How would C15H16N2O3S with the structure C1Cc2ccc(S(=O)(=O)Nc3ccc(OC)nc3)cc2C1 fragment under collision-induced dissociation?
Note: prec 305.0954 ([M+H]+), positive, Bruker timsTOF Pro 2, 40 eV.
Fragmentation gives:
strong (>30%): 109.0400 [C5H5N2O+] 124.0635 [C6H8N2O+]
medium (5-30%): 81.0449 [C4H5N2+] 82.0290
weak (<5%): 123.0553 [C6H7N2O+] 305.0954 [C15H17N2O3S+]
Collision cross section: 174.0
